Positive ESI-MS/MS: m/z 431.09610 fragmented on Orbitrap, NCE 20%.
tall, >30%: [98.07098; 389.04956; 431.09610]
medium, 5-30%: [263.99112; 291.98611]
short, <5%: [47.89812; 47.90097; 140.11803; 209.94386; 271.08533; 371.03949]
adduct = [M+H]+
candidate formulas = C26H14N4OS (0.0 ppm), C17H23ClN4O3S2 (-2.8 ppm), C12H25F2O10PS (+3.3 ppm), C11H21F3N2O10S (+4.5 ppm); 164 CHNOPSFCl formulas within 5 ppm
formula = C17H23ClN4O3S2
neutral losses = C3H6 (propene) to 389.04956
rdbe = 8
smiles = Cc1cc(NC(=O)C2CCN(S(=O)(=O)c3ccc(Cl)s3)CC2)n(C(C)C)n1
